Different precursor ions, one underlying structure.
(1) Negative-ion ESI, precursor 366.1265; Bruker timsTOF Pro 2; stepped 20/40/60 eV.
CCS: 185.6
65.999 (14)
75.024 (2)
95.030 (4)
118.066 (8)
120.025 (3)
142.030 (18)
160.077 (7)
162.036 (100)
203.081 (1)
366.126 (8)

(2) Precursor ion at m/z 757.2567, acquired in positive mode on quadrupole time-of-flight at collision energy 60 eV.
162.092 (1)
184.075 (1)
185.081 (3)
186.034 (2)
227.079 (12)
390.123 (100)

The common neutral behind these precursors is 367.1338 from 366.1265 as [M-H]-; 367.1337 from 757.2567 as [2M+Na]+.
FORMULA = C20H18FN3O3
FRAGMENTS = from the [2M+Na]+ precursor, 390.123 C20H18FN3NaO3+, 227.079 C11H12N2NaO2+
SMILES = c1(C(=O)NC(C)c2cccc(NC(C)=O)c2)cc(-c2ccccc2F)on1
